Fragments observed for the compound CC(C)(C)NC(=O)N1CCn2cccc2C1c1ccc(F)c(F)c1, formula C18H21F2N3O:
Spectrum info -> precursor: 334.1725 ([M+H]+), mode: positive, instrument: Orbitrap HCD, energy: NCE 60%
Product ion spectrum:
(44.0493 163) C2H6N+
(67.0539 128)
(80.0491 177) C5H6N+
(87.0549 999) C3H7N2O+
(94.0648 515) C6H8N+
(127.0350 399) C7H5F2+
(192.0618 102) C11H8F2N+
(218.0779 125) C13H10F2N+
